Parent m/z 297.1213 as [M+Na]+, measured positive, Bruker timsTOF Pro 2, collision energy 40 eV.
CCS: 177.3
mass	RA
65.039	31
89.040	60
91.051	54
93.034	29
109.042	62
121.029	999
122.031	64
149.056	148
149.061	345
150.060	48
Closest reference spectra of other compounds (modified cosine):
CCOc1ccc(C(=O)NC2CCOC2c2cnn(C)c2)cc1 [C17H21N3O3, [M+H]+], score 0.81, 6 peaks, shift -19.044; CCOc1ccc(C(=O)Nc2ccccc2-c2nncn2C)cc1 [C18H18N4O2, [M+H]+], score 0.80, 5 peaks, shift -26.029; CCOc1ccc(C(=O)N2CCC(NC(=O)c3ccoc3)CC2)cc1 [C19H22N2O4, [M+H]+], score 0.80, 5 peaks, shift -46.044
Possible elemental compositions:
C7H20ClFN6O2 (+0.2 ppm), C15H18N2O3 (+1.2 ppm), C10H21F3N2OS (-2.2 ppm), C10H19ClN6O (+4.3 ppm), C14H23ClO3 (-5.4 ppm); 18 CHNOPSFCl formulas within 10 ppm
What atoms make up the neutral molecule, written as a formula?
C15H18N2O3
MS2 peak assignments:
149.061 C9H9O2+, 121.029 C7H5O2+, 109.042 C5H5N2O+, 89.040 C7H5+, 65.039 C5H5+
Groups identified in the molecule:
amide, benzene ring
Tentative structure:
o1nc(CN(C)C(=O)c2ccc(OCC)cc2)cc1C
